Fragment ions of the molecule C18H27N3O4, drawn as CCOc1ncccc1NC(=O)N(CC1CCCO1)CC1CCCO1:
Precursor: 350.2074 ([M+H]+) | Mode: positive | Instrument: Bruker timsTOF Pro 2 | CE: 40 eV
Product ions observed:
strong (>30%): 137.0350 [C6H5N2O2+]
medium (5-30%): 85.0648 [C5H9O+] 100.0757 [C5H10NO+] 102.0914 [C5H12NO+] 165.0666 [C8H9N2O2+] 168.1387 [C10H18NO+] 184.1339 [C10H18NO2+] 186.1494 [C10H20NO2+]
weak (<5%): 67.0542 [C5H7+] 83.0491 [C5H7O+] 84.0808 [C5H10N+] 99.0677 [C5H9NO+] 109.0399 [C5H5N2O+] 114.0919 [C6H12NO+] 119.0243 [C6H3N2O+] 166.1228 [C10H16NO+]
